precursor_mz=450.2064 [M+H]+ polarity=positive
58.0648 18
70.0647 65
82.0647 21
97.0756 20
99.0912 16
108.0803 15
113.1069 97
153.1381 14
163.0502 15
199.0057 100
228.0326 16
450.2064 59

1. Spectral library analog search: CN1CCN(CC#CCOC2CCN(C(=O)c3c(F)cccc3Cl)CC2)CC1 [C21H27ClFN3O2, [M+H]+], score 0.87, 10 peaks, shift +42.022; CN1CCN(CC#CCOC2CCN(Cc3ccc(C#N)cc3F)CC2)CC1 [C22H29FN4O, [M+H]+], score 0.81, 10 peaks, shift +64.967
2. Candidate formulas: C22H31N3O5S (+1.5 ppm), C15H25F6N7O2 (+3.9 ppm), C14H36ClN7O3S2 (-4.1 ppm), C17H37FNO7PS (-4.7 ppm); 80 CHNOPSFCl formulas within 5 ppm
3. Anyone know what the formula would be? C22H31N3O5S
4. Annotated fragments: 228.0326 C9H10NO4S+, 199.0057 C8H7O4S+, 113.1069 C6H13N2+, 99.0912 C5H11N2+, 97.0756 C5H9N2+, 82.0647 C5H8N+, 70.0647 C4H8N+, 58.0648 C3H8N+
5. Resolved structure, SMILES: CN1CCN(CC#CCOC2CCN(S(=O)(=O)c3ccc4c(c3)OCCO4)CC2)CC1
6. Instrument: Orbitrap ID-X
7. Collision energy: NCE 45
